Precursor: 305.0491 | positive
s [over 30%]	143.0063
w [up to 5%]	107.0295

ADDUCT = [M+H]+
NEUTRAL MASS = 304.0415
FORMULA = C15H10ClFN2O2
SMILES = O=c1ccc(-c2ccco2)nn1Cc1c(F)cccc1Cl
INSTRUMENT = Orbitrap ID-X
COLLISION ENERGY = NCE 60
